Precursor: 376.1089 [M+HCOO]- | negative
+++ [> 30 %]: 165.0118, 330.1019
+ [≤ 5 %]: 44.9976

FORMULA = C15H17N5O2S
NEUTRAL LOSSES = CH2O2 (formic acid from the adduct) to 330.1019
SMILES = CCn1nccc1C(=O)NCCn1c(C)nc2sccc2c1=O
INSTRUMENT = Orbitrap ID-X
COLLISION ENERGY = stepped or merged NCE 15/20/60
